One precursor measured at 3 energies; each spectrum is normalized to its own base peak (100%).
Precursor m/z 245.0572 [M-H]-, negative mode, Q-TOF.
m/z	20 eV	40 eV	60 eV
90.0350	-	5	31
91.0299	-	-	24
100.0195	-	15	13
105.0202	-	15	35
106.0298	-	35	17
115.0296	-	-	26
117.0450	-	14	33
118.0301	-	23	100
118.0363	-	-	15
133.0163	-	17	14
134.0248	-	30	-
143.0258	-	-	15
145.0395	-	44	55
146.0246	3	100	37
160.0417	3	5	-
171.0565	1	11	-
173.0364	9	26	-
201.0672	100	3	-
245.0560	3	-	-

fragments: 201.0672 C11H9N2O2-, 173.0364 C9H5N2O2-, 171.0565 C10H7N2O-, 145.0395 C8H5N2O-, 143.0258 C8H3N2O-
formula: C12H10N2O4
smiles: O=C(O)c1cc(-c2ccc3c(c2)OCCO3)[nH]n1
